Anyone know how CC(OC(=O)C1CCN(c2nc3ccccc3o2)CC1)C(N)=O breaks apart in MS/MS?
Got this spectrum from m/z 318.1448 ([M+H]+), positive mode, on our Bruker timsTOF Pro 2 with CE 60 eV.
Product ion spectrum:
77.0388 6
120.0447 6
133.0524 6
134.0493 7
135.0553 6
147.0560 100
173.0716 37
201.1026 14
CCS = 166.1
